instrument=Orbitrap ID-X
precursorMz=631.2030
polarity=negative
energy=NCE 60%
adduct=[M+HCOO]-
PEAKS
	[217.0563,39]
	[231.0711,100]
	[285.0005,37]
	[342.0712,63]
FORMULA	C34H35ClN2O3S
FRAGMENTS	342.0712 C19H17ClNOS-
RDBE	18
CLASS	Quinolines and derivatives
GROUPS	carboxylic acid, thioether, benzene ring, pyridine, indole, aryl chloride
NAME	Quiflapon
SMILES	CC(C)(Cc1c(SC(C)(C)C)c2cc(OCc3ccc4ccccc4n3)ccc2n1Cc1ccc(Cl)cc1)C(=O)O
